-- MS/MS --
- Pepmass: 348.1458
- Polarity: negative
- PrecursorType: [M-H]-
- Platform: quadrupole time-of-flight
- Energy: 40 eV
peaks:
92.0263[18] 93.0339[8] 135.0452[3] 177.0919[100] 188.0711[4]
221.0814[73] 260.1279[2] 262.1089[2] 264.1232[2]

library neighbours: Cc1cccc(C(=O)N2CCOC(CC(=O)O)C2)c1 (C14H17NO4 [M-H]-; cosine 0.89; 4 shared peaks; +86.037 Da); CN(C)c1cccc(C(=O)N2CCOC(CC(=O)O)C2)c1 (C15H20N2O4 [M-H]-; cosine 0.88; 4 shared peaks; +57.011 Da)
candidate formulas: C18H23NO6 (+1.5 ppm), C14H27F4NS2 (+2.8 ppm), C14H22F3N5S (-4.9 ppm); 54 CHNOPSFCl formulas within 10 ppm
formula: C18H23NO6
fragments: 221.0814 C12H13O4-, 188.0711 C11H10NO2-, 177.0919 C11H13O2-, 93.0339 C6H5O-, 92.0263 C6H4O-
groups: carboxylic acid; amide; benzene ring; morpholine
smiles: O=C(O)CC1CN(C(=O)c2cccc(OCC3CCCO3)c2)CCO1
name: 2-(4-{3-[(oxolan-2-yl)methoxy]benzoyl}morpholin-2-yl)acetic acid
